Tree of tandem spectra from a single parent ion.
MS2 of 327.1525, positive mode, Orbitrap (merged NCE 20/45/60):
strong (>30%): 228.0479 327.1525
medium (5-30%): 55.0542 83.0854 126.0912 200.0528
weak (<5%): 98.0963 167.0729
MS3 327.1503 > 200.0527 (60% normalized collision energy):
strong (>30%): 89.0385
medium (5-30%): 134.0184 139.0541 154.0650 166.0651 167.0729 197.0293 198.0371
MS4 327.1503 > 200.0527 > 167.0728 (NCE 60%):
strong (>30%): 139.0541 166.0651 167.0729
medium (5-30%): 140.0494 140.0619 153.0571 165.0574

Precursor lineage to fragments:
C19H23N2OS+ -(C7H13NO)-> C12H10NS+ -(HS)-> C12H9N+
Adduct	[M+H]+
Formula	C19H22N2OS
Name	1-[4-(2-CYCLOPROPYL-1,3-THIAZOL-4-YL)BENZOYL]AZEPANE
Smiles	C1CCCCN(C(=O)c2ccc(-c3csc(C4CC4)n3)cc2)C1
